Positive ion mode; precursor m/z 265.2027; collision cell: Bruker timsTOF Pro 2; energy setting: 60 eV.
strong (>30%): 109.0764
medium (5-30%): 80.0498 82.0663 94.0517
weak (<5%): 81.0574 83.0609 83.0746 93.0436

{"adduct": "[M+H]+", "formula": "C14H24N4O", "name": "3-[1-(1-methyl-1H-pyrazol-4-yl)ethyl]-1-[(1r,4r)-4-methylcyclohexyl]urea", "smiles": "CC1CCC(NC(=O)NC(C)c2cnn(C)c2)CC1"}
